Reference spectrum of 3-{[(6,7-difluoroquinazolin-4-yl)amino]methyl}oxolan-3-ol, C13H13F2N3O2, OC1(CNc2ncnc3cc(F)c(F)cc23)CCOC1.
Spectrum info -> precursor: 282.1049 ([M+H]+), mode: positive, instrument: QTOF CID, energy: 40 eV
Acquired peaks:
strong (>30%): 194.0532 [C9H6F2N3+]
medium (5-30%): 83.0498 [C5H7O+] 167.0426 [C8H5F2N2+] 182.0535 [C8H6F2N3+] 207.0738 217.0579 [C12H7F2N2+]
weak (<5%): 165.0270 [C8H3F2N2+] 234.0841 [C12H10F2N3+]
